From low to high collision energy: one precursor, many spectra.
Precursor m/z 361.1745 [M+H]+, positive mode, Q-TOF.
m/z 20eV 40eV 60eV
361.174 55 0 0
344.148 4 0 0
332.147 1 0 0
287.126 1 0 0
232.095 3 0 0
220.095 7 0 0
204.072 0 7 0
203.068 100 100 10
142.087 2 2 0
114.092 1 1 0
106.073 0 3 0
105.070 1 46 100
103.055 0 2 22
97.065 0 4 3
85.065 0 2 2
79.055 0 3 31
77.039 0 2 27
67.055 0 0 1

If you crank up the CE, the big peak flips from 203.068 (C10H10F3O+) to 105.070 (C8H9+).
Question: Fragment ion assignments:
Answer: 203.068 C10H10F3O+; 105.070 C8H9+; 103.055 C8H7+
Question: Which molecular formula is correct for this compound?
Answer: C17H23F3N2O3
Question: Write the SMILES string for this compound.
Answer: Cc1ccc(CNC(=O)C2(CN)CCOCC2)c(OCC(F)(F)F)c1
